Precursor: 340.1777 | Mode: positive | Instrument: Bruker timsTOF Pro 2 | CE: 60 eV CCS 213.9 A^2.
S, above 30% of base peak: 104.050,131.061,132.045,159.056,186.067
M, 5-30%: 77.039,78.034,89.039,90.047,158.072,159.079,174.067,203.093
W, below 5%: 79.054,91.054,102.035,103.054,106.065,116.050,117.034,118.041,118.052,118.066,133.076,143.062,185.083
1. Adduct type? [M+H]+
2. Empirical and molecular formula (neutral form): C18H21N5O2
3. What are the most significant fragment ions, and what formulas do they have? 186.067 C10H8N3O+, 158.072 C9H8N3+, 132.045 C8H6NO+, 104.050 C7H6N+, 77.039 C6H5+
4. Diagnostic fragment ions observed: 77.039 = phenyl
5. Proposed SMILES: Cc1cc(-n2cncn2)ccc1C(=O)NC1CCC(=O)NC1C1CC1
